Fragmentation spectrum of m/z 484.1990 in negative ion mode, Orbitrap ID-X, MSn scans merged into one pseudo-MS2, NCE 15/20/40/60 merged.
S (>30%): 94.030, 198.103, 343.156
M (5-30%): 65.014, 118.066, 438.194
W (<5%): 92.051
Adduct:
[M+HCOO]-
Theoretical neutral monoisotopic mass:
439.2008
Which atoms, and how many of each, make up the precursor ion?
C27H26N5O4-
Fragment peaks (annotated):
438.194 C26H24N5O2-; 343.156 C21H19N4O-; 198.103 C12H12N3-; 118.066 C8H8N-; 94.030 C5H4NO-; 92.051 C6H6N-
Can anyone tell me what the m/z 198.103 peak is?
C12H12N3-
In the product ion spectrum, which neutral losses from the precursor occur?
CH2O2 (formic acid from the adduct) to 438.194
Determine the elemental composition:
C26H25N5O2
Q: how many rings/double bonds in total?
17
Key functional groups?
urea; benzene ring; pyridine; pyrazole
Which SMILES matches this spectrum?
c1cccc(C(Cn2ccccc2=O)NC(=O)Nc2cc(C3CC3)nn2-c2ccccc2)c1
